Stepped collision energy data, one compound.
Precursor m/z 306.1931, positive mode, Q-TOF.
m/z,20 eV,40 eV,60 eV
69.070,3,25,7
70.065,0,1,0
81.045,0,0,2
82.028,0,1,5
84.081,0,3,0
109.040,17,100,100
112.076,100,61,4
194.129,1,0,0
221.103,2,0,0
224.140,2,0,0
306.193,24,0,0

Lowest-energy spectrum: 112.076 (C6H10NO+) on top. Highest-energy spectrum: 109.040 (C5H5N2O+) on top.
Q: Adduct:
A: [M+H]+
Q: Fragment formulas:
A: 112.076 C6H10NO+, 109.040 C5H5N2O+, 69.070 C5H9+
Q: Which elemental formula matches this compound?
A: C15H23N5O2
Q: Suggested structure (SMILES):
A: Cn1cc(C(=O)N2CCN(C(=O)N3CCCCC3)CC2)cn1
